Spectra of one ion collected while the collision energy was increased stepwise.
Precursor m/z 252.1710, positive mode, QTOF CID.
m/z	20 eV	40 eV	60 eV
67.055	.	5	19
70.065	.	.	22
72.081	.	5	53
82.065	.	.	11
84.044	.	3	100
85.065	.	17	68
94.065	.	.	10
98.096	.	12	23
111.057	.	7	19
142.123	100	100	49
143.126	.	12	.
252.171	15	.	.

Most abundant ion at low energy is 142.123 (C8H16NO+); at high energy it is 84.044 (C4H6NO+).
Q: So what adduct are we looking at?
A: [M+H]+
Q: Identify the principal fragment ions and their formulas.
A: 142.123 C8H16NO+; 111.057 C5H7N2O+; 98.096 C6H12N+; 85.065 C5H9O+; 84.044 C4H6NO+; 82.065 C5H8N+; 72.081 C4H10N+; 70.065 C4H8N+
Q: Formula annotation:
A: C13H21N3O2
Q: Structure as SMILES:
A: C(C)(c1nc(C)cc(O)n1)N(C)CC1CCCO1
Q: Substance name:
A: 6-methyl-2-{1-[methyl({[(2S)-oxolan-2-yl]methyl})amino]ethyl}pyrimidin-4-ol
